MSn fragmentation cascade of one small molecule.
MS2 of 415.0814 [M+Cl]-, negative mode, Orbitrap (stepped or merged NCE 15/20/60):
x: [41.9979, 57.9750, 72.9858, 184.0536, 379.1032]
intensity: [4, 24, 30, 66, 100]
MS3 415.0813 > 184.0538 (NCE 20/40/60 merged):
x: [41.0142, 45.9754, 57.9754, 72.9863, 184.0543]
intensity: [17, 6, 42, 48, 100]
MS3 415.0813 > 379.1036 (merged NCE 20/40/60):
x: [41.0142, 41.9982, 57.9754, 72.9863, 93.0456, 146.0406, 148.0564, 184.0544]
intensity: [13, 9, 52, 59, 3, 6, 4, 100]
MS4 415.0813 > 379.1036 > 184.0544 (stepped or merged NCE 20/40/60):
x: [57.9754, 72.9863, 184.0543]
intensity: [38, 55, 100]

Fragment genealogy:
C17H18ClF2N4O2S- -(ClH)-> C17H17F2N4O2S- -(C10H7F2NO)-> C7H10N3OS-
- What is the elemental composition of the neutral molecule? C17H18F2N4O2S
- Best-matching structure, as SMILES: O=C(Nc1nnc(C2CCOCC2)s1)NC1CC1c1c(F)cccc1F
